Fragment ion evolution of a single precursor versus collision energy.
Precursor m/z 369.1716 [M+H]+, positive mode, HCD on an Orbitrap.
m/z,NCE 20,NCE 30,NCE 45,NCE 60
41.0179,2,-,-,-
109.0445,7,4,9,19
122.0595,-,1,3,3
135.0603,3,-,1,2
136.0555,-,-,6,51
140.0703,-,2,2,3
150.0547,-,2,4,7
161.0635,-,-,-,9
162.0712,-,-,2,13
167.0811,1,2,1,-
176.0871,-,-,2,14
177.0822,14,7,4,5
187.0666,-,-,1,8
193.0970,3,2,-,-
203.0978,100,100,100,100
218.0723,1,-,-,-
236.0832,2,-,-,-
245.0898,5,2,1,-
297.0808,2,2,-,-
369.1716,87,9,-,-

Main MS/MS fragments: 203.0978 C12H12FN2+, 177.0822 C10H10FN2+, 109.0445 C7H6F+
What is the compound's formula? C20H21FN4O2
In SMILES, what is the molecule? Cc1c(C(C)NC(=O)c2onc3c2CCCC3)cnn1-c1ccc(F)cc1
